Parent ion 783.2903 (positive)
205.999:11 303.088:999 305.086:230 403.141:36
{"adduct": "[2M+Na]+", "formula": "C19H25ClN2O4", "rdbe": "8", "instrument": "Bruker timsTOF Pro 2", "collision_energy": "60 eV", "ccs": "265.0"}
